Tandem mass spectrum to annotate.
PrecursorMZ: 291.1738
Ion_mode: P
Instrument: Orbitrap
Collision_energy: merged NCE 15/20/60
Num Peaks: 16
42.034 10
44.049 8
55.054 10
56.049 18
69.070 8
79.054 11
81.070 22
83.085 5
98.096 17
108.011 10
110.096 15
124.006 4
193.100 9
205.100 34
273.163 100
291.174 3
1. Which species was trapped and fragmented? [M+H]+
2. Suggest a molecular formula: C13H26N2O3S
3. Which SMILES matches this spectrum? CC1CCN(S(=O)(=O)N(C)CC2(O)CCCC2)CC1
